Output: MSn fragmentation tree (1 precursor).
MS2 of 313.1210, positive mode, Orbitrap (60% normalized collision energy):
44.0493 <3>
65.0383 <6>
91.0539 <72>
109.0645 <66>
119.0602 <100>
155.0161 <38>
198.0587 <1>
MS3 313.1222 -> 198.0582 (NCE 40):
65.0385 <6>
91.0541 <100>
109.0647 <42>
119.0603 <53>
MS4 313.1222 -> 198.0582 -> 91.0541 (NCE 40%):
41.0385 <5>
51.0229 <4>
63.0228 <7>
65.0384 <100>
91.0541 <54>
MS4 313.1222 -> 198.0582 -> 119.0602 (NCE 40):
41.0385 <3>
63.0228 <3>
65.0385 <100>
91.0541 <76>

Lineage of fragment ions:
C14H21N2O4S+ -(C5H9NO2)-> C9H12NO2S+ -(C2H5NO2S)-> C7H7+
1. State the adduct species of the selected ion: [M+H]+
2. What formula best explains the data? C14H20N2O4S
3. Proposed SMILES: Cc1ccc(S(=O)(=O)N(C)CC(=O)N2CCOCC2)cc1
